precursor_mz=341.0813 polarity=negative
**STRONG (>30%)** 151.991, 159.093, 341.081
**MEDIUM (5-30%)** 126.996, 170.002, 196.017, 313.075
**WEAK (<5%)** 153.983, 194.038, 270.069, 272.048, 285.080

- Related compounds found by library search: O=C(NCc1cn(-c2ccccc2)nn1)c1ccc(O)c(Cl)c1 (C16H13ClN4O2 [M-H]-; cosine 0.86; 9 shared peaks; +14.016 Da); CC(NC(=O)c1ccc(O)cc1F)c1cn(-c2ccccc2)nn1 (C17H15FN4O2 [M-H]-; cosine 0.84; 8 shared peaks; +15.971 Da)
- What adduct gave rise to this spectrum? [M-H]-
- Molecule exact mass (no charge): 342.0884
- Elemental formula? C17H15ClN4O2
- Annotation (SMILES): CC(NC(=O)c1ccc(O)c(Cl)c1)c1cn(-c2ccccc2)nn1
- Instrument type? Bruker timsTOF Pro 2
- Energy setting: 20 eV
- Collision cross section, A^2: 188.8
